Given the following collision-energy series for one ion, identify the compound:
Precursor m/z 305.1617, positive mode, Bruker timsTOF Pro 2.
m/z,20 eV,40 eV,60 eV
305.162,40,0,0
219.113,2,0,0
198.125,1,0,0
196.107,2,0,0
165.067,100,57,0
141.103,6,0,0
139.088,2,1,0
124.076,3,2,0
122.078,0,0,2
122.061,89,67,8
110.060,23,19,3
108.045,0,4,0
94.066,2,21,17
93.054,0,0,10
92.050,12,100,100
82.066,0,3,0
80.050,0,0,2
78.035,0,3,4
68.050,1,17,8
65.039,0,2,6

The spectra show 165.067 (C8H9N2O2+) as the strongest signal at low energy, with 92.050 (C6H6N+) taking its place at high energy.
ADDUCT: [M+H]+
FRAGMENTS: 165.067 C8H9N2O2+, 122.061 C7H8NO+, 110.060 C6H8NO+, 94.066 C6H8N+, 92.050 C6H6N+, 68.050 C4H6N+
FORMULA: C15H20N4O3
SMILES: COc1ncccc1CNC(=O)N(C)Cc1c(C)noc1C
